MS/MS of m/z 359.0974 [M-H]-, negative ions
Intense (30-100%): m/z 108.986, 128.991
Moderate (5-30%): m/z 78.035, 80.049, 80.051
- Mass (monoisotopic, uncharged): 360.1052
- Candidate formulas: C20H22ClO2P (+0.2 ppm), C12H12N10O4 (+1.0 ppm), C16H19ClF2N2O3 (-1.5 ppm), C13H18F5N2O2P (+5.8 ppm), C18H26Cl2OS (-9.6 ppm); 110 CHNOPSFCl formulas within 10 ppm
- Empirical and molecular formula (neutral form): C16H19ClF2N2O3
- Substructures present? alcohol; urea; benzene ring; pyrrolidine; aryl fluoride; aryl chloride
- Structure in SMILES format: O=C(NC1CCOC1c1ccc(Cl)c(F)c1)N1CCC(F)(CO)C1
- MS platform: Bruker timsTOF Pro 2
- Which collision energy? 60 eV
- CCS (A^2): 178.9
